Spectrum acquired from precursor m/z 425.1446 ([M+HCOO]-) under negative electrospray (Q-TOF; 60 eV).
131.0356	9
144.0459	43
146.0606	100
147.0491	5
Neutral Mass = 380.1460
Formula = C18H19F3N4O2
Groups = amide; lactam; benzene ring; pyrazole; trifluoromethyl
Smiles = n1c(C(F)(F)F)c(CNC(=O)CCN2C(=O)CCc3ccccc32)cn1C
